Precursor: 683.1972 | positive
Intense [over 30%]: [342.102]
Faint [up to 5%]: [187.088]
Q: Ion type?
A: [2M+H]+
Q: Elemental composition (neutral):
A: C16H15N5O2S
Q: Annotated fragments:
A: 342.102 C16H16N5O2S+
Q: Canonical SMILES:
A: CC(NC(=O)c1ccsc1)c1ccc(-n2cc(C(N)=O)nn2)cc1
Q: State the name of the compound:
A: 1-(4-{1-[(thiophen-3-yl)formamido]ethyl}phenyl)-1H-1,2,3-triazole-4-carboxamide
Q: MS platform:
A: Bruker timsTOF Pro 2
Q: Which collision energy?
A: 20 eV
Q: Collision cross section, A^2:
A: 250.4
